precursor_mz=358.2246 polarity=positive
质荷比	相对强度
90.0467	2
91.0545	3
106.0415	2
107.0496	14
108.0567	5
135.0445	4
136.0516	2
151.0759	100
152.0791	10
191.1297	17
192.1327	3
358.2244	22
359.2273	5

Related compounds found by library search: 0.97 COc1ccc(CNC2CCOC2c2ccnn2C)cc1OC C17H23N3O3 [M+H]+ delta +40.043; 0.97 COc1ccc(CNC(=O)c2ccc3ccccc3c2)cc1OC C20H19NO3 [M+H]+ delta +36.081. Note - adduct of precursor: [M+H]+. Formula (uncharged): C19H27N5O2. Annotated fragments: 191.1297 C10H15N4+, 151.0759 C9H11O2+, 107.0496 C7H7O+. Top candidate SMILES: N(C)c1cc(N2CCCC2CNCc2ccc(OC)c(OC)c2)ncn1. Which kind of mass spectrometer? Bruker timsTOF Pro 2. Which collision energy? 20/40/60 eV combined. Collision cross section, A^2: 187.2.
